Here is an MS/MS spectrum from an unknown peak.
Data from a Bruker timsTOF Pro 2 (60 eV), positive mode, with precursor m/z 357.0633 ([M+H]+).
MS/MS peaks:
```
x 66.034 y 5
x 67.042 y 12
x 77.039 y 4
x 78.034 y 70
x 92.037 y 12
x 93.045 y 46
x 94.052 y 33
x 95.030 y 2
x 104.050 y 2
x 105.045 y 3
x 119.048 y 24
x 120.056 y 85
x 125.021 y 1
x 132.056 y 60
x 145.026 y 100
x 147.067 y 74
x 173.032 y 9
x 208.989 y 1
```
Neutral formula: C14H11F3N4O2S. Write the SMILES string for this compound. O=S(=O)(NCc1nnc2ccccn12)c1ccc(C(F)(F)F)cc1.
